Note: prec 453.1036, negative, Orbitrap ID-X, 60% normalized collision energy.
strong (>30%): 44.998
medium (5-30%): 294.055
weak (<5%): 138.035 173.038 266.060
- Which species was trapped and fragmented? [M+HCOO]-
- Identify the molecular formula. C20H19ClF2N2O3
- Annotation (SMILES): O=C(c1ccc(F)cc1)N1CCCN(C(=O)C(O)c2ccc(Cl)cc2F)CC1
